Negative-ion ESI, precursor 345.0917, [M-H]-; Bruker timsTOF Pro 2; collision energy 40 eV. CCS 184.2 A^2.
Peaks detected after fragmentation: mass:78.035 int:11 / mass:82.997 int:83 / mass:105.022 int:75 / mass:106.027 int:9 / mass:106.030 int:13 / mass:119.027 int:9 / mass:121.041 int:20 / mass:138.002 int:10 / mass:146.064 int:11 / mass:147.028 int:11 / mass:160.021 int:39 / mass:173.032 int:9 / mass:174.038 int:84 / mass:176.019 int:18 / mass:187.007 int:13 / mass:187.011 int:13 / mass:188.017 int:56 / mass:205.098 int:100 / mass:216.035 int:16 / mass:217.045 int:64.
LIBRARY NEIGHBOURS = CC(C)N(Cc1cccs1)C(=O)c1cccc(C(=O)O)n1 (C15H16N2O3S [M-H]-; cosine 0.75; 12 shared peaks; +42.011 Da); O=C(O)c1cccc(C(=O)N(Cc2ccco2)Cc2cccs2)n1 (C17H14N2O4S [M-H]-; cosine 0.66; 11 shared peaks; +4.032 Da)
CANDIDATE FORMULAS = C17H18N2O4S (+0.7 ppm), C15H20FO6P (+2.4 ppm), C10H15F5N6S (-2.7 ppm), C13H20ClN4O3P (+8.2 ppm); 92 CHNOPSFCl formulas within 10 ppm
FORMULA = C17H18N2O4S
FRAGMENTS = 205.098 C11H13N2O2-, 174.038 C10H8NS-, 82.997 C4H3S-
GROUPS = carboxylic acid, amide, pyridine, thiophene
SMILES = O=C(O)c1cccc(C(=O)N(Cc2cccs2)CC2CCCO2)n1
